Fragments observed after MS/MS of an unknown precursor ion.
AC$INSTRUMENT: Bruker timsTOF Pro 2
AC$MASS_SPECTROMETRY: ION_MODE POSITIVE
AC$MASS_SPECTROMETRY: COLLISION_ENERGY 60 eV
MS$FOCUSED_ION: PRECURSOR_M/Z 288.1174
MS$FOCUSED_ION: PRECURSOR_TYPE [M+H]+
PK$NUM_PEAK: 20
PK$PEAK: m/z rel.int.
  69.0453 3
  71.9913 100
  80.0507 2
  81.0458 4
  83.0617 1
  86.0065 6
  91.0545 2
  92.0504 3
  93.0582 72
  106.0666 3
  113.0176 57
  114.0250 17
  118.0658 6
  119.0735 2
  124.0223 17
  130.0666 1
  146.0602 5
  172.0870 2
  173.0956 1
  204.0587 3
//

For [M+H]+ the neutral molecule weighs 288.1174 - 1.0073 = 287.1101.
Formula: C15H17N3OS, +3.1 ppm, RDBE 9 (one of 30 candidates at 10 ppm).
My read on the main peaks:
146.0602 C9H8NO+, loss of C6H10N2S
124.0223 C6H6NS+, loss of C9H12N2O
118.0658 C8H8N+, loss of C7H10N2OS
114.0250 C4H6N2S+, loss of C11H12NO
113.0176 C4H5N2S+, loss of C11H13NO
93.0582 C6H7N+, loss of C9H11N2OS
81.0458 C4H5N2+, loss of C11H13NOS
Which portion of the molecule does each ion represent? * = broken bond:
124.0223 *Nc1ccc(S*)cc1
114.0250 *Sc1nccn1C
113.0176 *Sc1nccn1C
93.0582 *Nc1ccc(*)cc1
In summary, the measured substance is Cn1ccnc1Sc1ccc(NC(=O)C2CCC2)cc1, of composition C15H17N3OS.
